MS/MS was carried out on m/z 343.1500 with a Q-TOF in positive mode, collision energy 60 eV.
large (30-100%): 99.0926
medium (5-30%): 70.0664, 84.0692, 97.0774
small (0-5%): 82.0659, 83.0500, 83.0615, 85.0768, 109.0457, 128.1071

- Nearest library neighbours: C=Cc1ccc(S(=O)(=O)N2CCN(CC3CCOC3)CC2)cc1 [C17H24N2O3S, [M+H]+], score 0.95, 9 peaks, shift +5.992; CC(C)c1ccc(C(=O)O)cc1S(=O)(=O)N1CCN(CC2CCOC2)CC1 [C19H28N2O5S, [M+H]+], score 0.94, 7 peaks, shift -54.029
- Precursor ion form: [M+H]+
- Formulas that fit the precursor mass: C16H23FN2O3S (+4.0 ppm), C15H26Cl2F2N2 (-4.1 ppm), C10H24FN6O2PS (+7.1 ppm); 63 CHNOPSFCl formulas within 10 ppm
- Write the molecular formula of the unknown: C16H23FN2O3S
- Annotate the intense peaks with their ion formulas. 99.0926 C5H11N2+; 97.0774 C5H9N2+; 84.0692 C4H8N2+
- Precursor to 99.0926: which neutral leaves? C11H13FO3S
- Structural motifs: tertiary amine, sulfonamide, benzene ring, piperazine, aryl fluoride
- Propose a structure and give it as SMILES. Cc1cc(F)cc(S(=O)(=O)N2CCN(CC3CCOC3)CC2)c1
